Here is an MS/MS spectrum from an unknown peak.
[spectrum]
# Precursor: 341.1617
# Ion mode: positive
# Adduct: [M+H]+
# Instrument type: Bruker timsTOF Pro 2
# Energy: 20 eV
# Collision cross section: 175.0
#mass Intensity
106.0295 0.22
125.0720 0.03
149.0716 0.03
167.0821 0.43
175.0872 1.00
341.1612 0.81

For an [M+H]+ ion, the uncharged species has mass 341.1617 - 1.0073 = 340.1544 Da.
There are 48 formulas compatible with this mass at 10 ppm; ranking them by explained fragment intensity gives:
C11H20N10OS +0.6 ppm, 100%
C15H21FN4O4 -0.8 ppm, 100%
C16H25N2O4P -2.3 ppm, 100%
C18H20N4O3 +2.6 ppm, 100%
Tie-break: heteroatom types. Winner C18H20N4O3 (+2.6 ppm, RDBE 11); runner-up C11H20N10OS needs more element kinds.
Fragment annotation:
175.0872 C10H11N2O+, loss of C8H10N2O2
167.0821 C8H11N2O2+, loss of C10H10N2O
106.0295 C6H4NO+, loss of C12H17N3O2
Observed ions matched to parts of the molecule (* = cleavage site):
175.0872 *C1CCN(Cc2ccc(C#N)o2)C1
167.0821 *Oc1ccnc(CNC(C)=O)c1
106.0295 *Cc1ccc(C#N)o1
This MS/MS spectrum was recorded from CC(=O)NCc1cc(OC2CCN(Cc3ccc(C#N)o3)C2)ccn1, which has the formula C18H20N4O3.
A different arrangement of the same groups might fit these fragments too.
